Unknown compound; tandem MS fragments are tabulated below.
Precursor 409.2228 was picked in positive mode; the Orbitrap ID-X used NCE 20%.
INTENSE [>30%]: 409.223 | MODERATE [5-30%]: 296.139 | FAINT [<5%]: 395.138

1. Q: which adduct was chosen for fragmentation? [M+H]+
2. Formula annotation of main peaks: 296.139 C17H18N3O2+
3. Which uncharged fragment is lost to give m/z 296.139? C6H11NO
4. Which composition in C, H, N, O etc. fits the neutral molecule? C23H28N4O3
5. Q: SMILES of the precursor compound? O=C(C1CC(=O)N(C2CCOCC2)C1)N1CCC(c2ccc3cccnc3n2)CC1
6. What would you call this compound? 4-[4-(1,8-naphthyridin-2-yl)piperidine-1-carbonyl]-1-(oxan-4-yl)pyrrolidin-2-one
